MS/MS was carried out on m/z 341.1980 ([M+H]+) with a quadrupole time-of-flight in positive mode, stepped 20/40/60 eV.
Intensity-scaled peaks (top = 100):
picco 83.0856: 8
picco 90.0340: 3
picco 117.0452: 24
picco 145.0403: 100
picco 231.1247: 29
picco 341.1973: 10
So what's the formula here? C19H24N4O2. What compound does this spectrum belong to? 5-(4-cyclohexanecarbonylpiperazine-1-carbonyl)-1H-1,3-benzodiazole. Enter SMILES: O=C(c1ccc2[nH]cnc2c1)N1CCN(C(=O)C2CCCCC2)CC1.
